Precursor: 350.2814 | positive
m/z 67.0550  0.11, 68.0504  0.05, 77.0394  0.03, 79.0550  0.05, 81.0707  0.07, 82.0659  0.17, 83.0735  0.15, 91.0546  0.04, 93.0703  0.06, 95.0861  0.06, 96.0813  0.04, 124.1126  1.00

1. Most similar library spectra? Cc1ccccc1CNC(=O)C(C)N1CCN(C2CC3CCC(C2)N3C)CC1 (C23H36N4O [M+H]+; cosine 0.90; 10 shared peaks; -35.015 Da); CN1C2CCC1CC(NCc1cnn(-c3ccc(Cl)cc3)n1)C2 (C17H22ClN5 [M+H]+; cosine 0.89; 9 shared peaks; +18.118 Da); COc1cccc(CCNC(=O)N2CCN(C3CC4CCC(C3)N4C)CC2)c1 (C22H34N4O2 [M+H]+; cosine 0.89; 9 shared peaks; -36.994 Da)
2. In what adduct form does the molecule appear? [M+H]+
3. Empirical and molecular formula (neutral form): C20H35N3O2
4. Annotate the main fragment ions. 124.1126 C8H14N+, 95.0861 C7H11+, 93.0703 C7H9+, 83.0735 C5H9N+, 82.0659 C5H8N+, 81.0707 C6H9+, 68.0504 C4H6N+, 67.0550 C5H7+
5. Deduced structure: C1CCC1(CCOC)C(=O)N1CCN(C2CC3CCC(C2)N3C)CC1
6. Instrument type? Bruker timsTOF Pro 2
7. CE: 60 eV
8. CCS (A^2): 186.0
